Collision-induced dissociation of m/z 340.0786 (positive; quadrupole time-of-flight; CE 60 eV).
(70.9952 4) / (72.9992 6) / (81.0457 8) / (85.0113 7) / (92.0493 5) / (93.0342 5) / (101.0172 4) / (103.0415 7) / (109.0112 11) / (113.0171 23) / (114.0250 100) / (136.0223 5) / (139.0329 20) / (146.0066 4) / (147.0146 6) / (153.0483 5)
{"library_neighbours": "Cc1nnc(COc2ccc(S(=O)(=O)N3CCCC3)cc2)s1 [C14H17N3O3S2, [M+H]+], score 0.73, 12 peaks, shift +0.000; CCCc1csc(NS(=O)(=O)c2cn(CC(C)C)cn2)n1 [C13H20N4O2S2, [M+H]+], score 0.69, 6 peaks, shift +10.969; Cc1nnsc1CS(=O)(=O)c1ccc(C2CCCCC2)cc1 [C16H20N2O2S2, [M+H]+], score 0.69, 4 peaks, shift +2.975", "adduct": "[M+H]+", "formula": "C14H17N3O3S2", "rdbe": "8", "groups": "sulfonamide; benzene ring", "name": "N-(cyclopropylmethyl)-4-[(5-methyl-1,3,4-thiadiazol-2-yl)methoxy]benzene-1-sulfonamide", "smiles": "Cc1nnc(COc2ccc(S(=O)(=O)NCC3CC3)cc2)s1"}
